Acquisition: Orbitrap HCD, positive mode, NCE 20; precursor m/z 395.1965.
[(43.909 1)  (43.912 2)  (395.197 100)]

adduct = [M+H]+
candidate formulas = C23H26N2O4 (-0.1 ppm), C13H30ClF3N6S (-0.3 ppm), C14H28FN6O4P (-0.4 ppm), C16H32ClN4O3P (-2.1 ppm); 46 CHNOPSFCl formulas within 5 ppm
formula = C23H26N2O4
rdbe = 12
